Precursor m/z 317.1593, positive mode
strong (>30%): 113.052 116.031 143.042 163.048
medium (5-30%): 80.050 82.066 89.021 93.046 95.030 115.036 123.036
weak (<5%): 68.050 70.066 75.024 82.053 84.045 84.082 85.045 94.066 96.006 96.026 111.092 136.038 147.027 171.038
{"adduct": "[M+H]+", "neutral_mass": "316.1511", "formula": "C14H19F3N4O", "diagnostic_ions": "70.066 = pyrrolinium (proline/pyrrolidine immonium)", "smiles": "Cc1cn(CC(=O)N(C2CC2)C2CCNC2)nc1C(F)(F)F", "name": "N-cyclopropyl-2-[4-methyl-3-(trifluoromethyl)-1H-pyrazol-1-yl]-N-(pyrrolidin-3-yl)acetamide", "instrument": "Bruker timsTOF Pro 2", "collision_energy": "60 eV", "ccs": "169.9"}
